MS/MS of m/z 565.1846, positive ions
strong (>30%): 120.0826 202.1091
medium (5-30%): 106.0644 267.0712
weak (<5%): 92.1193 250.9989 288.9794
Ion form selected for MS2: [2M+H]+
Give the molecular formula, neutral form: C10H14N6O2S
Which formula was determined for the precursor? C20H29N12O4S2+
Fragment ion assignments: 106.0644 C7H8N+
Output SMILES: CC(N)c1ccc(S(=O)(=O)Nc2nnn(C)n2)cc1
Name: 4-(1-aminoethyl)-N-(2-methyl-2H-1,2,3,4-tetrazol-5-yl)benzene-1-sulfonamide
Instrument: Bruker timsTOF Pro 2
Energy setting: 20/40/60 eV combined
